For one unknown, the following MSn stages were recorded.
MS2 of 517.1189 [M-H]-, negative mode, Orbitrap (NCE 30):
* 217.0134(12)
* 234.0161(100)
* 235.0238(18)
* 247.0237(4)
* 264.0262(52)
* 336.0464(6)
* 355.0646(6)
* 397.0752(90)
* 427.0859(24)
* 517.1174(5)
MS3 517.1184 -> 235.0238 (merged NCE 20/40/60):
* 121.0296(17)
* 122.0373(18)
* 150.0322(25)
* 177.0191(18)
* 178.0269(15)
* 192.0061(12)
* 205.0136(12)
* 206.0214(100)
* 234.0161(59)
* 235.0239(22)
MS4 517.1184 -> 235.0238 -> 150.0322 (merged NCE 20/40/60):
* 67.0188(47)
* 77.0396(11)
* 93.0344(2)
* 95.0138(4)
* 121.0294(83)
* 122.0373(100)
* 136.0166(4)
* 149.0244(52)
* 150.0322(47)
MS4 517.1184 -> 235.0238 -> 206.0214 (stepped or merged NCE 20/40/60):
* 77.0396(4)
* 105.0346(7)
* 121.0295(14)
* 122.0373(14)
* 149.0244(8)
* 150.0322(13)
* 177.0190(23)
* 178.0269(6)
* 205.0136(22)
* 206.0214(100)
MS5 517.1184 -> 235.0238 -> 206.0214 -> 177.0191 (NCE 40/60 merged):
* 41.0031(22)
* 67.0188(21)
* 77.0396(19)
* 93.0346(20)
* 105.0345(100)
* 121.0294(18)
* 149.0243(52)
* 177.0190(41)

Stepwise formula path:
C21H25O15- -(C10H18O9)-> C11H7O6- -(C3HO3)-> C8H6O3-
C21H25O15- -(C10H18O9)-> C11H7O6- -(CHO)-> C10H6O5- -(CHO)-> C9H5O4-
1. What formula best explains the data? C21H26O15
2. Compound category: Phenylpropanoids and polyketides > Coumarins and derivatives > Coumarin glycosides
3. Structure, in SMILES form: O=c1ccc2c(O)c(C3OC(CO)C(O)C(O)C3O)c(O)c(OC3OC(CO)C(O)C(O)C3O)c2o1
